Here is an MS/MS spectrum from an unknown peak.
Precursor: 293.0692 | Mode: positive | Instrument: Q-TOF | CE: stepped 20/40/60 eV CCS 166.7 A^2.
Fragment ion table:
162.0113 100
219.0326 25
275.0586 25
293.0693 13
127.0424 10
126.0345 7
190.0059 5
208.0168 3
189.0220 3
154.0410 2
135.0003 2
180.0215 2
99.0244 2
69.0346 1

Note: [M+H]+ assumed; M = 293.0692 - 1.0073 = 292.0619 Da.
formula_candidates=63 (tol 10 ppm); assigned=C14H13ClN2O3; error=+1.6 ppm; rdbe=9
Fragment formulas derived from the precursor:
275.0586 C14H12ClN2O2+, loss of water (H2O)
219.0326 C11H8ClN2O+, loss of C3H6O2 (methyl acetate or propionic acid)
162.0113 C9H5ClN+, loss of C5H9NO3
127.0424 C9H5N+, loss of C5H9ClNO3
126.0345 C9H4N+, loss of C5H10ClNO3
Parts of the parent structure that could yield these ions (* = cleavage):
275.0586 *C(=O)C(C)CNC(=O)c1ccc2ccc(Cl)cc2n1
219.0326 *CNC(=O)c1ccc2ccc(Cl)cc2n1
162.0113 *c1ccc2ccc(Cl)cc2n1
127.0424 *c1ccc2ccc(*)nc2c1
Result: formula C14H13ClN2O3, SMILES CC(CNC(=O)c1ccc2ccc(Cl)cc2n1)C(=O)O
